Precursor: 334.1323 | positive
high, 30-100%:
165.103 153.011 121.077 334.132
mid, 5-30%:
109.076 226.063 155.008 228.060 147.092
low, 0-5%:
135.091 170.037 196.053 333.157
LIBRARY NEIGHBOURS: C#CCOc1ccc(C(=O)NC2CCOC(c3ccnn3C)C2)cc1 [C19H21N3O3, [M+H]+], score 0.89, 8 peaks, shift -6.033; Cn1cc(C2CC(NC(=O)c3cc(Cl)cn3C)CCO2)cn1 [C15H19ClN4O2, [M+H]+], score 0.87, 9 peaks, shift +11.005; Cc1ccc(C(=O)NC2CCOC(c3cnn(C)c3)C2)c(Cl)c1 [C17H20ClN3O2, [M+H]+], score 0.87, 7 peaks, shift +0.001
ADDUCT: [M+H]+
CANDIDATE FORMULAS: C17H20ClN3O2 (+1.9 ppm), C15H25ClNO3P (-3.1 ppm), C10H14F3N9O (-7.0 ppm); 59 CHNOPSFCl formulas within 10 ppm
FORMULA: C17H20ClN3O2
FRAGMENTS: 226.063 C11H13ClNO2+, 165.103 C9H13N2O+, 153.011 C8H6ClO+, 147.092 C9H11N2+, 135.091 C8H11N2+, 121.077 C7H9N2+, 109.076 C6H9N2+
NAME: 2-chloro-4-methyl-N-[2-(1-methyl-1H-pyrazol-5-yl)oxan-4-yl]benzamide
SMILES: Cc1ccc(C(=O)NC2CCOC(c3ccnn3C)C2)c(Cl)c1
INSTRUMENT: Bruker timsTOF Pro 2
COLLISION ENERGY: 20 eV
CCS: 186.6
